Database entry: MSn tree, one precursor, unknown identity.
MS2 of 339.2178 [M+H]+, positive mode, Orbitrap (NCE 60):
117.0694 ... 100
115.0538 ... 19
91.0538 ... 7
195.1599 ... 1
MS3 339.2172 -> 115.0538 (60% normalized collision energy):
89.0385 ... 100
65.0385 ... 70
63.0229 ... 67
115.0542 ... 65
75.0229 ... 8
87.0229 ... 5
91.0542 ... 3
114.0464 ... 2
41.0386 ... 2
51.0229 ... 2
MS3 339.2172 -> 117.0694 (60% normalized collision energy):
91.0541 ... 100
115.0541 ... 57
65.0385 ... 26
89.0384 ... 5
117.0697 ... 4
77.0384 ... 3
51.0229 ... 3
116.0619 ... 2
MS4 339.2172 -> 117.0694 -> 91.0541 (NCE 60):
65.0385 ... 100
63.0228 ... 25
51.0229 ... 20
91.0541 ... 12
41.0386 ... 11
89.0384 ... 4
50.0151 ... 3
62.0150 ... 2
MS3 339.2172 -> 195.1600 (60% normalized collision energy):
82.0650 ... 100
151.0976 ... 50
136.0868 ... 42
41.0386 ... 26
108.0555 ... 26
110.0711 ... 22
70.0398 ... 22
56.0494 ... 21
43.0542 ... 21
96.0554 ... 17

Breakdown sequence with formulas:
C20H27N4O+ -(C11H20N4O)-> C9H7+
C20H27N4O+ -(C11H18N4O)-> C9H9+ -(C2H2)-> C7H7+
C20H27N4O+ -(C10H8O)-> C10H19N4+
- Which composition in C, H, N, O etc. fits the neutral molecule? C20H26N4O
- SMILES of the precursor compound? C(CC)n1cnnc1C1CCN(C(=O)C2(c3ccccc3)CC2)CC1
- Name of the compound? 1-(1-PHENYLCYCLOPROPANECARBONYL)-4-(4-PROPYL-4H-1,2,4-TRIAZOL-3-YL)PIPERIDINE
